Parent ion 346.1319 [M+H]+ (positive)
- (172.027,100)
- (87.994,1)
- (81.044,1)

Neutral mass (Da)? 345.1244. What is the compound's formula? C18H20ClN3O2. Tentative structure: n1(C)ncc(N2CC=C(c3ccc(OCC)cc3)CC2)c(Cl)c1=O. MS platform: Orbitrap ID-X. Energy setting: NCE 60.
